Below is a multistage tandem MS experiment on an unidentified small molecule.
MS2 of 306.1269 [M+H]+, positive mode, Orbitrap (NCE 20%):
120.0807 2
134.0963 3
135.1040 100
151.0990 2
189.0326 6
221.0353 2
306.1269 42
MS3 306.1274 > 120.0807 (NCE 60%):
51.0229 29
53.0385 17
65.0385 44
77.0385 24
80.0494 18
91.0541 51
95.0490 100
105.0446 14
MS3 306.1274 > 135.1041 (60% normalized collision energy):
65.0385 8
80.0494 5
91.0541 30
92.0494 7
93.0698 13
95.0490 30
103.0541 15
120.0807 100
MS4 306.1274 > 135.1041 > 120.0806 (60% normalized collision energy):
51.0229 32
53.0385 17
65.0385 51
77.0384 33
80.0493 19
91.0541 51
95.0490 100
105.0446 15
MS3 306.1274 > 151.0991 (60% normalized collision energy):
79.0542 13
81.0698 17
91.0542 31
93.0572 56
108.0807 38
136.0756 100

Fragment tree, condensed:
C15H20N3O2S+ -(C7H10N2O2S)-> C8H10N+
C15H20N3O2S+ -(C6H7N2O2S)-> C9H13N+ -(CH3)-> C8H10N+
Which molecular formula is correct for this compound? C15H19N3O2S
SMILES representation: CCc1cccc(C)c1NS(=O)(=O)c1cnc2n1CCC2
